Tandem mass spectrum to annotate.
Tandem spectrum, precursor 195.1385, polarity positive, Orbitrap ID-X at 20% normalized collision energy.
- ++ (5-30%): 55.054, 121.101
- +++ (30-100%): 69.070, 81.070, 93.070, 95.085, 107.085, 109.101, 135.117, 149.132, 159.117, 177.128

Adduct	[M+H-H2O]+
Neutral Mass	212.1412
Precursor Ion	C12H19O2+
Fragments	177.128 C12H17O+, 159.117 C12H15+, 149.132 C11H17+, 135.117 C10H15+, 109.101 C8H13+, 107.085 C8H11+, 93.070 C7H9+, 69.070 C5H9+
Neutral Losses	H2O (water) to 177.128, H4O2 (two waters) to 159.117, CH2O2 (formic acid (or H2O + CO)) to 149.132, C4H8O2 (C4H8O2) to 107.085
Formula	C12H20O3
Rdbe	3
Class	Furanones
Groups	lactone; alcohol
Smiles	CC(C)(O)CCCCCC1C=CC(=O)O1
Name	5-(6-Methyl-6-hydroxyheptyl)furan-2(5H)-one
Reported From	Streptomyces koyangensis, Streptomyces albidoflavus
